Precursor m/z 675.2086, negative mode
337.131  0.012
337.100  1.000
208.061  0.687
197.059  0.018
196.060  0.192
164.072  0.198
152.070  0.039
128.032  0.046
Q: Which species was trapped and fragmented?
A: [2M-H]-
Q: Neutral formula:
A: C16H16F2N2O4
Q: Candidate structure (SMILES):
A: O=C(NC1(C(=O)O)CCC1)C1CC(=O)N(c2cc(F)cc(F)c2)C1
Q: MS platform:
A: Bruker timsTOF Pro 2
Q: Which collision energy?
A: 40 eV
Q: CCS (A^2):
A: 255.3
